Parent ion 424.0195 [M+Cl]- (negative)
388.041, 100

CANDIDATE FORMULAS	C15H17FNO6PS (+0.7 ppm), C19H14Cl2FN3O (+0.8 ppm), C14H16NO10P (-2.8 ppm), C12H11Cl2F2N9 (+4.7 ppm); 99 CHNOPSFCl formulas within 5 ppm
FORMULA	C19H14Cl2FN3O
FRAGMENTS	388.041 C19H13Cl2FN3O-
NEUTRAL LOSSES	ClH (hydrogen chloride) to 388.041
CLASS	Alkaloids and derivatives / Harmala alkaloids
GROUPS	lactam, secondary amine, benzene ring, indole, aryl fluoride, aryl chloride
SMILES	CC1Cc2c([nH]c3cc(Cl)c(F)cc23)C2(N1)C(=O)Nc1ccc(Cl)cc12
NAME	Cipargamin
INSTRUMENT	Orbitrap ID-X
COLLISION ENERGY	NCE 20%
